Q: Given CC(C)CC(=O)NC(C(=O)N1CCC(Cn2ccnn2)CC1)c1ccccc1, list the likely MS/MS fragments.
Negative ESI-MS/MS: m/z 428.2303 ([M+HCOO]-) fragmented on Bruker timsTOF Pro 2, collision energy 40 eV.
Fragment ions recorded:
(382.2259, 5) C21H28N5O2-
(216.1033, 100) C13H14NO2-
(188.1084, 7) C12H14NO-
(173.0482, 5)
(172.1130, 5) C12H14N-
Collision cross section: 201.7
